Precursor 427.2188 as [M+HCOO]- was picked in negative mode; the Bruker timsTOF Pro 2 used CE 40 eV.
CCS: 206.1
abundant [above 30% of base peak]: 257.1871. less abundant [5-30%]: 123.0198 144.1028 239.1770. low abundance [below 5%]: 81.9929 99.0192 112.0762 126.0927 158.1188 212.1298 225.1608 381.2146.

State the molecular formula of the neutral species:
C18H30N4O5
Interpreted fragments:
381.2146 C18H29N4O5-, 257.1871 C13H25N2O3-, 239.1770 C13H23N2O2-, 225.1608 C12H21N2O2-, 144.1028 C7H14NO2-, 123.0198 C5H3N2O2-
Which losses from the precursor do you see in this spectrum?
CH2O2 (formic acid from the adduct) to 381.2146
Unsaturation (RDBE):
6
Functional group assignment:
amide; alcohol; methoxy; piperidine
Structural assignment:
COC(CC(C)C)C(=O)NCC1(O)CCN(C(=O)Cc2nonc2C)CC1
